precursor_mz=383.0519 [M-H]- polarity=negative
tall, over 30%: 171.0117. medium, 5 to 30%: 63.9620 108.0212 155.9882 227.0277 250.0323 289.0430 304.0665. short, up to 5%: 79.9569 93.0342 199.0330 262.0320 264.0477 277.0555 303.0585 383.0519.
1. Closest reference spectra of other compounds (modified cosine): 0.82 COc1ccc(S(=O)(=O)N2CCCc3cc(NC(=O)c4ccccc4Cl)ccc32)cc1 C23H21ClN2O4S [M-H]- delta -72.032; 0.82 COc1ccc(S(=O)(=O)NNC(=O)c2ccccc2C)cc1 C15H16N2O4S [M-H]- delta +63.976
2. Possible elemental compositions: C8H16ClF3N6O4S (-0.7 ppm), C19H16N2O3S2 (-2.8 ppm), C15H13FN2O9 (-3.5 ppm), C9H17ClF3N4O5P (+3.8 ppm); 106 CHNOPSFCl formulas within 5 ppm
3. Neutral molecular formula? C19H16N2O3S2
4. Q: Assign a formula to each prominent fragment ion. 171.0117 C7H7O3S-; 155.9882 C6H4O3S-; 63.9620 O2S-
5. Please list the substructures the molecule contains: methoxy, aniline nitrogen, nitrile, sulfonamide, benzene ring, thiophene
6. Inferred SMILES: COc1ccc(S(=O)(=O)Nc2cc(-c3csc(C#N)c3)ccc2C)cc1
7. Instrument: Orbitrap ID-X
8. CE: 45% (normalized)
